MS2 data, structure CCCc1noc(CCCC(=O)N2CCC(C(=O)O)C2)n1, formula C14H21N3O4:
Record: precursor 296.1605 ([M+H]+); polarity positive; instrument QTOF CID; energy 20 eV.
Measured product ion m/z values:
strong (>30%): 139.051 [C6H7N2O2+] 181.098 [C9H13N2O2+] 296.161 [C14H22N3O4+]
medium (5-30%): 86.061 [C4H8NO+] 116.072 [C5H10NO2+] 184.098 [C9H14NO3+] 212.093
weak (<5%): 85.077 [C4H9N2+]
